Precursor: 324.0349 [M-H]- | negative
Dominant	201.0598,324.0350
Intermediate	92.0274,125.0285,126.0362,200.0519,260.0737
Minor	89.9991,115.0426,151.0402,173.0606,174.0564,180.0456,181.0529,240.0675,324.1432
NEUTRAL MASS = 325.0420
CANDIDATE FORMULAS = C14H12FNO5S (+0.5 ppm), C9H15F4NO3S2 (-2.4 ppm), C8H10F3N7S2 (+9.4 ppm); 80 CHNOPSFCl formulas within 10 ppm
FORMULA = C14H12FNO5S
PRECURSOR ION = C14H11FNO5S-
FRAGMENTS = 126.0362 C6H5FNO-
SMILES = COC(=O)c1ccc(S(=O)(=O)Nc2cc(O)cc(F)c2)cc1
INSTRUMENT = Bruker timsTOF Pro 2
COLLISION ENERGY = stepped 20/40/60 eV
CCS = 172.7
